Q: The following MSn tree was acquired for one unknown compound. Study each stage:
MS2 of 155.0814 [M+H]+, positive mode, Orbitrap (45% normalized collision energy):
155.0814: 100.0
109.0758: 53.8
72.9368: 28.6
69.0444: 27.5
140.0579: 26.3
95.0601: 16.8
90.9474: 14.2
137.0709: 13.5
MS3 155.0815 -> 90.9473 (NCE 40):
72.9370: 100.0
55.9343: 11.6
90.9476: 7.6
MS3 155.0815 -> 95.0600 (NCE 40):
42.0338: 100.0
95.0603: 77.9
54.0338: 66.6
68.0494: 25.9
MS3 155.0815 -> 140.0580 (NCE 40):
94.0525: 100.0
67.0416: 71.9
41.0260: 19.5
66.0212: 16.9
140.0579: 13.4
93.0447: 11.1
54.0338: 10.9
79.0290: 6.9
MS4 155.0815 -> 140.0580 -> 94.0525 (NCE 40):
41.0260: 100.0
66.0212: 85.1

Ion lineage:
C7H11N2O2+ -(C2H4O2)-> C5H7N2+
C7H11N2O2+ -(CH3)-> C6H8N2O2+ -(CH2O2)-> C5H6N2+
{"formula": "C7H10N2O2", "smiles": "CC(C)c1cc(C(=O)O)n[nH]1"}
